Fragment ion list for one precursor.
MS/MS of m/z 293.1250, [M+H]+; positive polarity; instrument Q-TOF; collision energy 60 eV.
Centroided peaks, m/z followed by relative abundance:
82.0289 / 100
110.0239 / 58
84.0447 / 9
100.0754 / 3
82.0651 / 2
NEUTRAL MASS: 292.1172
PRECURSOR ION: C13H17N4O4+
FRAGMENTS: 110.0239 C5H4NO2+; 84.0447 C4H6NO+; 82.0289 C4H4NO+
DIAGNOSTIC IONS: 100.0754 = methylene-morpholinium
FORMULA: C13H16N4O4
RDBE: 8
GROUPS: amide; morpholine
SMILES: Cc1cc(C(=O)N2CCOC(C)C2c2nc(C)no2)on1
